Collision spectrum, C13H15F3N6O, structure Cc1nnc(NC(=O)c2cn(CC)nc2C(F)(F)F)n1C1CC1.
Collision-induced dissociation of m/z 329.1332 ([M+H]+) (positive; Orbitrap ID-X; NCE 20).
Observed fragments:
strong, 30-100% at m/z 329.1331.
medium, 5-30% at m/z 191.0427	289.1211	309.1272.
weak, 0-5% at m/z 269.1148.
